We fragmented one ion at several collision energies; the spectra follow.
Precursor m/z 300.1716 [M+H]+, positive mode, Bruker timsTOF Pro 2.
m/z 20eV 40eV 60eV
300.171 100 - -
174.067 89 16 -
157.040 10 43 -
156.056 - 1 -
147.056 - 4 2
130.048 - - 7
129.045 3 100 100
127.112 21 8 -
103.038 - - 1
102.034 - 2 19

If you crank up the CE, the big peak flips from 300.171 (C17H22N3O2+) to 129.045 (C8H5N2+).
Molecular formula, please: C17H21N3O2. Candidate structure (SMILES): c1ccnc2c(C(=O)NC(C)(C)C3CCCCO3)nccc12.
